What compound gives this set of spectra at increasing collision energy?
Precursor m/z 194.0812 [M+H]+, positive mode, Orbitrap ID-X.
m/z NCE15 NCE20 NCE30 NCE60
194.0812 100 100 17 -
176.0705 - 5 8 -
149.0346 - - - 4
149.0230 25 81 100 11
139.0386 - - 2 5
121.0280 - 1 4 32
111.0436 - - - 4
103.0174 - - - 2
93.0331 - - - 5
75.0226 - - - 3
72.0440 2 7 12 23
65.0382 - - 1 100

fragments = 149.0230 C8H5O3+; 121.0280 C7H5O2+; 72.0440 C3H6NO+
formula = C10H11NO3
smiles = CN(C)C(=O)c1cccc(C(=O)O)c1
